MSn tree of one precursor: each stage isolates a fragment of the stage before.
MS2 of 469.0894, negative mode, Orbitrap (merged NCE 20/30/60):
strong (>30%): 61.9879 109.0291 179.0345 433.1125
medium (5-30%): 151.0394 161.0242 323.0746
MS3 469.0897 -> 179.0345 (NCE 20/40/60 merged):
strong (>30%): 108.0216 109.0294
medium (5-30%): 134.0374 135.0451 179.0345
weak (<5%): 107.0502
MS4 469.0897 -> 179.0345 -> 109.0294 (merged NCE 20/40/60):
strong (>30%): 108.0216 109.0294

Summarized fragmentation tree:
C21H22ClO10- -(C12H15ClO6)-> C9H7O4- -(C3H2O2)-> C6H5O2-
Identify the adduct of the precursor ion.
[M+Cl]-
Which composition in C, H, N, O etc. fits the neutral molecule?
C21H22O10
Propose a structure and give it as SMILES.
O=C1C=CC(O)(C=CC(=O)OCC2OC(Oc3ccc(O)cc3)C(O)C(O)C2O)C=C1
Identity:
Robustaside D
What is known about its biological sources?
Grevillea robusta
